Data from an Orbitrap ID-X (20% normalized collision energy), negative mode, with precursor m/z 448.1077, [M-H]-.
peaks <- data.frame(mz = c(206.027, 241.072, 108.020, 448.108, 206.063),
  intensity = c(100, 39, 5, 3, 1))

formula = C22H19N5O4S
smiles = Cc1cc(NC(=O)c2ccco2)sc1C(=O)NC(C(=O)Nc1cn[nH]c1)c1ccccc1
